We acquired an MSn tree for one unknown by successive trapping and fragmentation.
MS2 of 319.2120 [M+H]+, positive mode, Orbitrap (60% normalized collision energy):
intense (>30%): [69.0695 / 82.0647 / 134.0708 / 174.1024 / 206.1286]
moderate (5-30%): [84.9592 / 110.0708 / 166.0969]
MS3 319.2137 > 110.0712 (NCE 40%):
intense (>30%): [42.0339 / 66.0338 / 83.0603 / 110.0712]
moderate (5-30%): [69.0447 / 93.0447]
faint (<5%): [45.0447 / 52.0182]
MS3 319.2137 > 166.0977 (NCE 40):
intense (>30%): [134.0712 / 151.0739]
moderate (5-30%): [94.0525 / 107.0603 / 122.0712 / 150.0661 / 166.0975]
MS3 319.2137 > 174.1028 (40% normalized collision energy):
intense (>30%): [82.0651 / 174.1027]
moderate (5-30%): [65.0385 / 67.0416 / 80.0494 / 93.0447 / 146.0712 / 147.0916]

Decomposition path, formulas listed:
C17H27N4O2+ -(C12H19NO2)-> C5H8N3+
C17H27N4O2+ -(C9H15NO)-> C8H12N3O+
C17H27N4O2+ -(C7H15NO2)-> C10H12N3+
Which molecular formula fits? C17H26N4O2
SMILES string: COC1CC(CNC(=O)C2CCCC2)N(c2cc(C)ncn2)C1
